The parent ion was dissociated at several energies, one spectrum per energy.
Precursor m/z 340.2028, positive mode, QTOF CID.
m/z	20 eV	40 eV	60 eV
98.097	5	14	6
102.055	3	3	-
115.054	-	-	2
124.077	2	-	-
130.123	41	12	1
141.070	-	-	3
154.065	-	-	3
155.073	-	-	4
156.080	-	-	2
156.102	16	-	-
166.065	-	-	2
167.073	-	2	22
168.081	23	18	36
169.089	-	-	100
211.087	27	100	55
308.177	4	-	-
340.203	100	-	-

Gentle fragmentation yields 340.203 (C20H26N3O2+) as the main ion, while stronger fragmentation makes 169.089 (C12H11N+) the main ion.
1. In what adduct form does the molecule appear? [M+H]+
2. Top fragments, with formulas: 211.087 C13H11N2O+, 169.089 C12H11N+, 168.081 C12H10N+, 167.073 C12H9N+, 156.102 C8H14NO2+, 130.123 C7H16NO+, 98.097 C6H12N+
3. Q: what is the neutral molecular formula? C20H25N3O2
4. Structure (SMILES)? COCC1CCCN(C(=O)NCc2ccc(-c3cccnc3)cc2)C1
